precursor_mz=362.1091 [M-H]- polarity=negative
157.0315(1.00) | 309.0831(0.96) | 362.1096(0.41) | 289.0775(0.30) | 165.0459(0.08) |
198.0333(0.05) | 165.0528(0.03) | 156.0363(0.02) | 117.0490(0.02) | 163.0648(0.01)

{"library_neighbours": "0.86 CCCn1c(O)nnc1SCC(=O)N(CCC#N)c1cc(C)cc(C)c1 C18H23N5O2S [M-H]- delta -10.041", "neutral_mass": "363.1165", "formula": "C16H18FN5O2S", "groups": "amide, nitrile, thioether, benzene ring, aryl fluoride", "smiles": "CCCn1c(O)nnc1SCC(=O)N(CCC#N)c1ccccc1F", "instrument": "Bruker timsTOF Pro 2", "collision_energy": "20 eV", "ccs": "178.2"}
